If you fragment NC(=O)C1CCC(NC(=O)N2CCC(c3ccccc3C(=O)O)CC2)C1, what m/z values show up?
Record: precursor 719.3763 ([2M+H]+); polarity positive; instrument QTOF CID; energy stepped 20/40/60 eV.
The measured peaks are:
masses = [111.0925, 138.0558, 155.0824, 171.0816, 188.1081, 206.1185, 232.0974, 343.1658, 360.1924];
heights = [3, 4, 8, 3, 6, 60, 16, 2, 100];
ion = ["C6H11N2+", "C7H8NO2+", "C7H11N2O2+", "C12H11O+", "C12H14NO+", "C12H16NO2+", "C13H14NO3+", "C19H23N2O4+", "C19H26N3O4+"]
CCS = 269.2
